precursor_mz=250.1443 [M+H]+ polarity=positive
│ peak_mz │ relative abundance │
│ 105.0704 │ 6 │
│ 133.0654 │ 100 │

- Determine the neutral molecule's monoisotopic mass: 249.1365
- Which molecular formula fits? C14H19NO3
- Double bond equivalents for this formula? 6
- 2D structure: C(=O)(NCC(C)CC(=O)O)c1c(C)cccc1C
- Which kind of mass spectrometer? Bruker timsTOF Pro 2
- Which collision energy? 20 eV
- Collision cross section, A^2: 155.5
